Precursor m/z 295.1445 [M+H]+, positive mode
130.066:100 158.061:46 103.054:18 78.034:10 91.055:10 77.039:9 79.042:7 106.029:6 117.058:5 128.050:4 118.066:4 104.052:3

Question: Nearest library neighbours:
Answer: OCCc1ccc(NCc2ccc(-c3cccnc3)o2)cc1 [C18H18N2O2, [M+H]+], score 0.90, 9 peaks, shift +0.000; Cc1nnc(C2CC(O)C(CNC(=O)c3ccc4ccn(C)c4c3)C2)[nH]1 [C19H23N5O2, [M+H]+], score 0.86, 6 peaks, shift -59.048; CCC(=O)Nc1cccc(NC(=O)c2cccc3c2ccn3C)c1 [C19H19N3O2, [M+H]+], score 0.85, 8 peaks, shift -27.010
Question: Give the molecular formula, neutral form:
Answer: C18H18N2O2
Question: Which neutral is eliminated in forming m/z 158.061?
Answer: C8H11NO
Question: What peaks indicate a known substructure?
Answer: 91.055 = benzyl/tropylium, 77.039 = phenyl
Question: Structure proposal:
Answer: N(Cc1ccc(-c2cccnc2)o1)c1ccccc1COC
Question: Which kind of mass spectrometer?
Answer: Bruker timsTOF Pro 2
Question: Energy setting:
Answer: 60 eV
Question: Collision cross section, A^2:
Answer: 167.6
